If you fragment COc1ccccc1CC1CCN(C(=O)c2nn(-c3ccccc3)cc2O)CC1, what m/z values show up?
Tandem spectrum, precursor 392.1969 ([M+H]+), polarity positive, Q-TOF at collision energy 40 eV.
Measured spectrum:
206.1546=100 [C13H20NO+]  187.0509=89 [C10H7N2O2+]  121.0657=7 [C8H9O+]  147.0812=2 [C10H11O+]  98.0971=2 [C6H12N+]  104.0501=2 [C7H6N+]
